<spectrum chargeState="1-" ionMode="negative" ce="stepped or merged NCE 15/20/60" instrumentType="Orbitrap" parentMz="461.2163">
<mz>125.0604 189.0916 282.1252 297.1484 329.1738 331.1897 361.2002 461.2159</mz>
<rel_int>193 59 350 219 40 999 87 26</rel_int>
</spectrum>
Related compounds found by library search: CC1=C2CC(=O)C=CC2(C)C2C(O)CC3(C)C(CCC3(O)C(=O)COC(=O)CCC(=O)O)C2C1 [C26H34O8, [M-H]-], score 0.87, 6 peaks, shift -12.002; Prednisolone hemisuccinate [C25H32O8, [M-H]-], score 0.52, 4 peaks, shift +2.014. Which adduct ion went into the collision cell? [M-H]-. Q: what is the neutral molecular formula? C25H34O8. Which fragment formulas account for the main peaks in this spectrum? 361.2002 C21H29O5-, 331.1897 C20H27O4-, 329.1738 C20H25O4-, 297.1484 C19H21O3-, 282.1252 C18H18O3-, 189.0916 C12H13O2-, 125.0604 C7H9O2-. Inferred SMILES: CC12CCC(=O)C=C1CCC1C2C(O)CC2(C)C1CCC2(O)C(=O)COC(=O)CCC(=O)O. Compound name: hydrocortisone hemisuccinate.
